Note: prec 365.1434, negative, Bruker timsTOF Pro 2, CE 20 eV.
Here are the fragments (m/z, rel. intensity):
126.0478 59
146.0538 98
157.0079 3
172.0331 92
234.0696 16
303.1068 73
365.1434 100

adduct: [M-H]-
formula: C17H20F2N4O3
smiles: Cn1cc(NC(=O)NCC2(c3ccccc3)COCCO2)c(C(F)F)n1
